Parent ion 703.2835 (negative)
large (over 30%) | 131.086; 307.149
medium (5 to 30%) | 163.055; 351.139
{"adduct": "[2M-H]-", "formula": "C17H24N2O4S", "rdbe": "7", "smiles": "Cc1cccc(C2CN(S(=O)(=O)N(C)CC3CC3)CC2C(=O)O)c1", "name": "rac-(3R,4S)-1-[(cyclopropylmethyl)(methyl)sulfamoyl]-4-(3-methylphenyl)pyrrolidine-3-carboxylic acid", "instrument": "Bruker timsTOF Pro 2", "collision_energy": "60 eV", "ccs": "258.6"}
